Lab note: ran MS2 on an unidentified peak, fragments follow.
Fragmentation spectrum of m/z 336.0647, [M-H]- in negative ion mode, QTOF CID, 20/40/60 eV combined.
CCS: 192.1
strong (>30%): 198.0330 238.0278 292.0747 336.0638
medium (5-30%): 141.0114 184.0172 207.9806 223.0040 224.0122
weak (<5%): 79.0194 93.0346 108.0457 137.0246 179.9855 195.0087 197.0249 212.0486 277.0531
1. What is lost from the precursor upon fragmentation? CO2 (carbon dioxide) to 292.0747
2. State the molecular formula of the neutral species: C16H16ClNO5
3. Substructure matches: carboxylic acid; amide; methoxy; benzene ring; furan; aryl chloride
4. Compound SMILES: COc1cc(C(=O)N(C)Cc2cc(C(=O)O)c(C)o2)ccc1Cl
5. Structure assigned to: 5-{[1-(4-chloro-3-methoxyphenyl)-N-methylformamido]methyl}-2-methylfuran-3-carboxylic acid
